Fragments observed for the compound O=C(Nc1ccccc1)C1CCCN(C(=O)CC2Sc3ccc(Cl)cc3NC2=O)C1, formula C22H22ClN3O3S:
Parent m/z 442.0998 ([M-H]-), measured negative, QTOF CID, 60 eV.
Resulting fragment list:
m/z 203.119: 18 C12H15N2O-
m/z 193.983: 9 C9H5ClNS-
m/z 183.963: 8 C7H3ClNOS-
m/z 167.968: 100 C7H3ClNS-
m/z 157.984: 65 C6H5ClNS-
m/z 156.976: 12 C9HOS-
m/z 92.050: 43 C6H6N-
m/z 83.050: 7 C5H7O-
CCS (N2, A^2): 198.1
